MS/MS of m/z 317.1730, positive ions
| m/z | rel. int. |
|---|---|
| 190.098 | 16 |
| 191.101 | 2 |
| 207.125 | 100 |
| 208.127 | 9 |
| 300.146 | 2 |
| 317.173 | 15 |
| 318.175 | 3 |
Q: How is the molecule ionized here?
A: [M+H]+
Q: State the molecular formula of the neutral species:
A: C15H20N6O2
Q: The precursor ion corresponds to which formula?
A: C15H21N6O2+
Q: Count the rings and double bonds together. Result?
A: 9
Q: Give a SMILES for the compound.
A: NC(=O)c1cc(C2CCCN(Cc3nc(C4CC4)no3)C2)n[nH]1
Q: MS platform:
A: Bruker timsTOF Pro 2
Q: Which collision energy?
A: 20 eV
